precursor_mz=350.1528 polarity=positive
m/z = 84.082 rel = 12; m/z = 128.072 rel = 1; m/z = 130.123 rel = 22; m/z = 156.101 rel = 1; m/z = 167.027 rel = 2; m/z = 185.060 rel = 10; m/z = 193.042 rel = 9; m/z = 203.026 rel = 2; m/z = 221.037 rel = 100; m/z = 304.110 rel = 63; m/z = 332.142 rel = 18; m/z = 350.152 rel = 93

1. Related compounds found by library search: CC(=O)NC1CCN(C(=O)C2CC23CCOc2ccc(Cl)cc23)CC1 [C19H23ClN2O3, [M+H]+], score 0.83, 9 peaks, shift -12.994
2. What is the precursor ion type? [M+H]+
3. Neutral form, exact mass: 349.1445
4. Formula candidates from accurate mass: C14H27ClF3NOS (+0.4 ppm), C19H24ClNO3 (+3.0 ppm), C12H26F2NO6P (-3.0 ppm), C14H24FN3O4S (-4.7 ppm), C11H25F2N3O5S (-7.9 ppm); 59 CHNOPSFCl formulas within 10 ppm
5. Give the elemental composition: C19H24ClNO3
6. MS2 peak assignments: 332.142 C19H23ClNO2+; 304.110 C17H19ClNO2+; 221.037 C12H10ClO2+; 193.042 C11H10ClO+; 185.060 C12H9O2+; 130.123 C7H16NO+; 84.082 C5H10N+
7. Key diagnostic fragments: 84.082 = tetrahydropyridinium (piperidine type)
8. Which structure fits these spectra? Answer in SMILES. CCOC1CCN(C(=O)C2CC23CCOc2ccc(Cl)cc23)CC1
9. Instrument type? Bruker timsTOF Pro 2
10. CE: 20 eV
11. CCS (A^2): 185.0
